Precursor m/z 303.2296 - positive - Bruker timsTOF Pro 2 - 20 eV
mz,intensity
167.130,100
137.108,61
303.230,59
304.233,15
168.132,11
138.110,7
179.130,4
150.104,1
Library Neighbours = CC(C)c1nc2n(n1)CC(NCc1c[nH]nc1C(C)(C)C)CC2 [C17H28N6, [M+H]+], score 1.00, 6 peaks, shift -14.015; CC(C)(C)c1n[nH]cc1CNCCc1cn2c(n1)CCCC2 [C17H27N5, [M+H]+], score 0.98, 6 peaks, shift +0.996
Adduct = [M+H]+
Neutral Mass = 302.2219
Formula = C16H26N6
Precursor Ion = C16H27N6+
Rdbe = 7
Smiles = CCc1nc2n(n1)CC(NCc1c[nH]nc1C(C)(C)C)CC2
